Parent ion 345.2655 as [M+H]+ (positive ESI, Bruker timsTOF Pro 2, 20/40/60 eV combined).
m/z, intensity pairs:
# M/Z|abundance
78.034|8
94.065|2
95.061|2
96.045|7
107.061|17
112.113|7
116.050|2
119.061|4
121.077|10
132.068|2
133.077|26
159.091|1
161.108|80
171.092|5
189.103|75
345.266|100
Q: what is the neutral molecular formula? C20H32N4O. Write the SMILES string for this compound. CN(C)CCC1CCN(C(=O)C2CCCN(c3ccccn3)C2)CC1.
